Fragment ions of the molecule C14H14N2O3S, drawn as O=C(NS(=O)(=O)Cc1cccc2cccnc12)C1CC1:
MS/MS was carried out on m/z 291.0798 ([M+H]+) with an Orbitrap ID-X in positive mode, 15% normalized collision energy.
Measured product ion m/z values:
206.0272:100 160.0757:11 142.0653:11 291.0803:4
